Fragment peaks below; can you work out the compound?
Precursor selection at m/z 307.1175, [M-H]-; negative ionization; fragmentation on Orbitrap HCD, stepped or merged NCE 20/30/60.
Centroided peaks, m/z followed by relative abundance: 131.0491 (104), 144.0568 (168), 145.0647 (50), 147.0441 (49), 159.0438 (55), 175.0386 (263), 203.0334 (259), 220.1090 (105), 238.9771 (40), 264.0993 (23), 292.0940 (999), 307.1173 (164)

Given [M-H]-, one obtains M = 307.1175 + 1.0073 = 308.1248 Da.
5 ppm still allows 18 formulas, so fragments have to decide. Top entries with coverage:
C17H21FO2S +0.5 ppm, 20%
C9H17FN6O5 +1.1 ppm, 43%
C7H19F3N6O2S +1.8 ppm, 42%
C16H20O6 -3.9 ppm, 50%
C12H16N6O4 +4.8 ppm, 45%
The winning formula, C16H20O6, shows a -3.9 ppm deviation and RDBE 7.
Peak-by-peak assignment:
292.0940 C15H16O6-, loss of a methyl radical (CH3)
220.1090 C13H16O3-, loss of C3H3O3
203.0334 C11H7O4-, loss of C5H12O2
175.0386 C10H7O3-, loss of C6H12O3
159.0438 C10H7O2-, loss of C6H12O4
144.0568 C10H8O-, loss of C6H11O5
131.0491 C9H7O-, loss of C7H12O5
The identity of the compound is COCCOCCc1c(C)c2cc(OC)c(O)cc2oc1=O, formula C16H20O6.
